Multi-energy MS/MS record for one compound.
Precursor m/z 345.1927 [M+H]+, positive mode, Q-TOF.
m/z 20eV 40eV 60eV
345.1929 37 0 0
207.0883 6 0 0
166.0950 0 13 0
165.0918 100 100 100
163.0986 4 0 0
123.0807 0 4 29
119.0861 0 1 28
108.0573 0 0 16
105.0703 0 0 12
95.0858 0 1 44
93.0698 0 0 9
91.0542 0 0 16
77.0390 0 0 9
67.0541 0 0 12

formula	C18H24N4O3
smiles	Cc1oc(C(C)(C)C)cc1C(=O)N1CCC(C(=O)Nc2cn[nH]c2)C1
